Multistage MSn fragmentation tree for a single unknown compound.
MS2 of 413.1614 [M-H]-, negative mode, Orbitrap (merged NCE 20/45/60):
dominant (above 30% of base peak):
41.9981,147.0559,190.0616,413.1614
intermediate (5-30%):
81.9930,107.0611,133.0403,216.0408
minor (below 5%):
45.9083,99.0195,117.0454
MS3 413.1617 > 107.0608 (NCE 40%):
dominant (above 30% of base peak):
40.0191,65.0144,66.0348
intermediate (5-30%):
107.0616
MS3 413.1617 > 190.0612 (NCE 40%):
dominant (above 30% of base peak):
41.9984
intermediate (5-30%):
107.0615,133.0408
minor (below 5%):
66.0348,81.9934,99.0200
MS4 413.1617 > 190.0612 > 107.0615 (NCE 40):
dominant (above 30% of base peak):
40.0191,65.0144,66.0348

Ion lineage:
C24H21N4O3- -(C18H14N2O3)-> C6H7N2-
C24H21N4O3- -(C15H13NO)-> C9H8N3O2- -(C3HNO2)-> C6H7N2-
formula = C24H22N4O3
smiles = Cc1ccc(-c2cccc(CNC(=O)Nc3cccc(N4C(=O)CNC4=O)c3)c2)cc1
